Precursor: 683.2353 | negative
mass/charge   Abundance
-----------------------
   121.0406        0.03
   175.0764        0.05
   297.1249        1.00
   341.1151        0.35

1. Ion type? [2M-H]-
2. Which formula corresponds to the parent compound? C18H18N2O5
3. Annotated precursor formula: C36H35N4O10-
4. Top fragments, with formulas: 341.1151 C18H17N2O5-; 297.1249 C17H17N2O3-; 175.0764 C11H11O2-
5. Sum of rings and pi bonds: 11
6. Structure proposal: CCC(NC(=O)c1cccc(C(=O)O)n1)c1ccc2c(c1)OCCO2
7. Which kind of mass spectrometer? Bruker timsTOF Pro 2
8. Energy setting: 40 eV
9. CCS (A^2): 237.7
